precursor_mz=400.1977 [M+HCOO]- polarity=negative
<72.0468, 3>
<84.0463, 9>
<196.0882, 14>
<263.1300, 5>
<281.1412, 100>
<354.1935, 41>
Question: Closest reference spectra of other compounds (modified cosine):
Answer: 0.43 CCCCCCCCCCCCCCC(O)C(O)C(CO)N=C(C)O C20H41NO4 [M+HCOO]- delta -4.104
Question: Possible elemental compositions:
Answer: C19H33NOS2 (-2.4 ppm), C19H25N5O2 (-3.7 ppm), C11H27ClFN9O (-4.5 ppm), C15H33NO6S (-9.5 ppm); 30 CHNOPSFCl formulas within 10 ppm
Question: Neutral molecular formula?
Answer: C19H25N5O2
Question: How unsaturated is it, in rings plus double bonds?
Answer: 10
Question: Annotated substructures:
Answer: amide; alcohol; pyridine; piperidine; pyrimidine
Question: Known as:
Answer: 2-{1-[5,6-dimethyl-2-(pyridin-4-yl)pyrimidin-4-yl]-3-hydroxypiperidin-3-yl}-N-methylacetamide
Question: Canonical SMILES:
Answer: CNC(=O)CC1(O)CCCN(c2nc(-c3ccncc3)nc(C)c2C)C1
Question: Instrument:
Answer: Bruker timsTOF Pro 2
Question: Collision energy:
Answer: stepped 20/40/60 eV
Question: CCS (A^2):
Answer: 199.8
